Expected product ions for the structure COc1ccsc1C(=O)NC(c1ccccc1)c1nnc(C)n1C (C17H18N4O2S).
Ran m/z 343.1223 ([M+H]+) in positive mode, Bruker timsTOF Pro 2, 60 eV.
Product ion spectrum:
BIG PEAKS [over 30%]	117.058; 125.978; 141.001
MID-SIZE PEAKS [5 to 30%]	91.055; 97.983; 98.072; 116.050; 142.998; 145.077; 186.103
SMALL PEAKS [up to 5%]	68.980; 69.988; 82.996; 85.011; 110.990
CCS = 180.3
